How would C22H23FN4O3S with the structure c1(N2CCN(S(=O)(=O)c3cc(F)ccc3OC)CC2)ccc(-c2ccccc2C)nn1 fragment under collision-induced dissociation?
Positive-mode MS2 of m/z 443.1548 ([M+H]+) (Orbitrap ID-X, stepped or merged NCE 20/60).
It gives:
130.0649;3 144.0809;3 169.0761;6[C11H9N2+] 171.0919;4[C11H11N2+] 177.0770;6 186.1028;45[C11H12N3+] 198.1028;29[C12H12N3+] 210.1031;5[C13H12N3+] 212.1188;11[C13H14N3+] 224.1188;17 225.1261;3 226.1343;5[C14H16N3+] 253.1454;15 267.0124;5 443.1545;100[C22H24FN4O3S+]
